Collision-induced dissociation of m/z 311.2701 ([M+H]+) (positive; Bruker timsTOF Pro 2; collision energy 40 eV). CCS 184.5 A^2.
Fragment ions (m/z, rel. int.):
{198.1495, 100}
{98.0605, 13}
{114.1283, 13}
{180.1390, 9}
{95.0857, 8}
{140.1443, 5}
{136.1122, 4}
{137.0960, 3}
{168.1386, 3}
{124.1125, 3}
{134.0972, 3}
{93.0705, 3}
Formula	C18H34N2O2
Smiles	CC1(C)CCCN(CCNC(=O)CCCC2CCOCC2)C1
